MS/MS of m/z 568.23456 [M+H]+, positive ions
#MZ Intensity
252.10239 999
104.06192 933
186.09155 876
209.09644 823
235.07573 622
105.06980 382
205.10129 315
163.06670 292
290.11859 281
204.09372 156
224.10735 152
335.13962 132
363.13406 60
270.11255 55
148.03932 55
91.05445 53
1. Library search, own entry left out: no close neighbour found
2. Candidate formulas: C32H30FN5O4 (-1.6 ppm), C21H31F5N9O2P (+2.5 ppm), C18H37Cl2F6N7O2 (-3.0 ppm), C35H32ClF2N3 (+3.5 ppm); 213 CHNOPSFCl formulas within 5 ppm
3. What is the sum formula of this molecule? C32H30FN5O4
4. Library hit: Mezigdomide
5. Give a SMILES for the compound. N#Cc1ccc(N2CCN(Cc3ccc(COc4cccc5c4CN(C4CCC(=O)NC4=O)C5=O)cc3)CC2)c(F)c1
6. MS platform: Orbitrap ID-X
7. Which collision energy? NCE 45
